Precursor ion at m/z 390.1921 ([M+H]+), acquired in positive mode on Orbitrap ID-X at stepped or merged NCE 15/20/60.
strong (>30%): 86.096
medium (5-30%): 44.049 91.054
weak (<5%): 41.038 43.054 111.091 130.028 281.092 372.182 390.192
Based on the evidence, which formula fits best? C22H23N5O2. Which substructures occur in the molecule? primary amine; benzene ring. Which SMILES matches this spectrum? CC(C)CC(N)c1noc(-c2nn(Cc3ccccc3)c(=O)c3ccccc23)n1.
